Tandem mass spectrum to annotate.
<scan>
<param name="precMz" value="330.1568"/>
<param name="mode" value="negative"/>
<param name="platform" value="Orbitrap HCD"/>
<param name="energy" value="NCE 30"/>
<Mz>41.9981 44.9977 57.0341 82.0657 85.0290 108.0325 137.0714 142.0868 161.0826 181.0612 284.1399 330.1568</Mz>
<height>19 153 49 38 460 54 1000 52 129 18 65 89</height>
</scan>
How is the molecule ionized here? [M-H]-
Q: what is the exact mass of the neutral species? 331.1644
What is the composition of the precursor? C16H20N5O3-
Exercise: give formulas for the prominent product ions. 161.0826 C8H9N4-; 137.0714 C7H9N2O-; 85.0290 C4H5O2-
Assignment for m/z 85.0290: C4H5O2-
Loss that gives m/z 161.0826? C8H11NO3
Neutral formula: C16H21N5O3
How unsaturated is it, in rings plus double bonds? 9
Substructures: urea; pyridine; morpholine; pyrazole
Please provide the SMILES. Cc1nn(C)c2ncc(NC(=O)N3CCOC4(CCOC4)C3)cc12
Compound: N-{1,3-dimethyl-1H-pyrazolo[3,4-b]pyridin-5-yl}-2,6-dioxa-9-azaspiro[4.5]decane-9-carboxamide
